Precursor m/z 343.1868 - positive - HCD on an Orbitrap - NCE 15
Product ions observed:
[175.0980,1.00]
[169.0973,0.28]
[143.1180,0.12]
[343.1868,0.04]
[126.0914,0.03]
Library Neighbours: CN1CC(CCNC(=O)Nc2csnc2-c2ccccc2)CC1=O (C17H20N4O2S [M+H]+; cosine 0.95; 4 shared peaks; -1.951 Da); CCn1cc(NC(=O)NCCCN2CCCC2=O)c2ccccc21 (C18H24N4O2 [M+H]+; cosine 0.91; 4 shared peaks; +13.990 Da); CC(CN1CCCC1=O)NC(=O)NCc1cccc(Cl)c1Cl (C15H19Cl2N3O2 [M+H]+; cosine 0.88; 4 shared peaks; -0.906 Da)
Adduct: [M+H]+
Formula: C17H22N6O2
Precursor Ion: C17H23N6O2+
Fragments: 175.0980 C9H11N4+, 169.0973 C8H13N2O2+, 143.1180 C7H15N2O+
Smiles: Cc1nc(-c2cccc(NC(=O)NC(C)CN3CCCC3=O)c2)n[nH]1
